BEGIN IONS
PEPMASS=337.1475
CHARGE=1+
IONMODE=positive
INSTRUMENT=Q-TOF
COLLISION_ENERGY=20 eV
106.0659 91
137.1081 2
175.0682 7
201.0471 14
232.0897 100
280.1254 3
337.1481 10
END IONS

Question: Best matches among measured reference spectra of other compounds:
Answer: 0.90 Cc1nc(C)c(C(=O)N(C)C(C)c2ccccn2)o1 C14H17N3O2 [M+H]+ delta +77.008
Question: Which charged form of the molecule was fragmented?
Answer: [M+H]+
Question: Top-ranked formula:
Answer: C16H18F2N4O2
Question: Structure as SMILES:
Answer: CC(c1cccnc1)N(C)C(=O)Nc1cccc(OCC(F)F)n1
